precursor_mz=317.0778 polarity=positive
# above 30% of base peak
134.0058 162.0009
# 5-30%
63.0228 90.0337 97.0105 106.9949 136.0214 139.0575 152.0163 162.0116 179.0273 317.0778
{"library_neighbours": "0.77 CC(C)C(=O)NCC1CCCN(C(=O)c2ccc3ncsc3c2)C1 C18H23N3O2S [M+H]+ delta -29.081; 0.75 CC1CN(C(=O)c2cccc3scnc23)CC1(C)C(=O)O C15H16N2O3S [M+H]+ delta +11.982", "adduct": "[M+H]+", "formula": "C16H16N2OS2", "smiles": "CC(C)(CNC(=O)c1ccc2ncsc2c1)c1ccsc1", "instrument": "Orbitrap ID-X, MSn scans merged into one pseudo-MS2", "collision_energy": "stepped or merged NCE 20/30/40/60"}
